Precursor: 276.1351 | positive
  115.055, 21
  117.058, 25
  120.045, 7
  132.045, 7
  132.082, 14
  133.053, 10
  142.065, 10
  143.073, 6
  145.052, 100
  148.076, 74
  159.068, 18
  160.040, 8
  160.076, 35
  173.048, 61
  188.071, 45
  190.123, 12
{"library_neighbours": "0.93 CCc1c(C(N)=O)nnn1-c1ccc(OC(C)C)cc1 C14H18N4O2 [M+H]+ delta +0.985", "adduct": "[M+H]+", "formula": "C14H17N3O3", "smiles": "n1nn(-c2ccc(OC(C)C)cc2)c(CC)c1C(=O)O", "instrument": "Bruker timsTOF Pro 2", "collision_energy": "40 eV", "ccs": "168.4"}
